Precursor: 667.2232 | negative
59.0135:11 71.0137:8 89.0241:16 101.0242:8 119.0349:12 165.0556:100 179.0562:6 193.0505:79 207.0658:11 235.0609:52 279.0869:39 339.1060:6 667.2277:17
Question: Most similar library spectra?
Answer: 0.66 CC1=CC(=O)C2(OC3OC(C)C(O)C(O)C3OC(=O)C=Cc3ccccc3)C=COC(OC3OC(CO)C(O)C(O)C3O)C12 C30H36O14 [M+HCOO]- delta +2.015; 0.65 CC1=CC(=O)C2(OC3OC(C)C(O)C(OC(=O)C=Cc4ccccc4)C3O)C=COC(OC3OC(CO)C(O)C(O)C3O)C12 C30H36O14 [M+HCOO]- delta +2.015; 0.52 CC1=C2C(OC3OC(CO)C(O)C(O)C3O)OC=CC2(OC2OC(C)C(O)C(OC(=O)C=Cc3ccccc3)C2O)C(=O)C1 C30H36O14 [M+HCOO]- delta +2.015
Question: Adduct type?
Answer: [M-H]-
Question: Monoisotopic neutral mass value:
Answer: 668.2316
Question: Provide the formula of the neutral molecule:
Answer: C31H40O16
Question: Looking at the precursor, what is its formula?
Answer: C31H39O16-
Question: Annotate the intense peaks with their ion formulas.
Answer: 235.0609 C12H11O5-, 193.0505 C10H9O4-, 165.0556 C9H9O3-
Question: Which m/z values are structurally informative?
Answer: 59.0135 = acetate or sugar cross-ring ion
Question: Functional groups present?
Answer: ester, phenol, alcohol, methoxy, glycoside, benzene ring
Question: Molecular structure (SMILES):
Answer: COc1ccc(C=CC(=O)OC2C(C)OC(OC3C=C(CO)C4C(OC5OC(CO)C(O)C(O)C5O)OC=CC34)C(O)C2O)cc1O
Question: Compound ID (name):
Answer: Scropheanoside I
Question: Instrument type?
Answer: Orbitrap ID-X
Question: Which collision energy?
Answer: NCE 20%
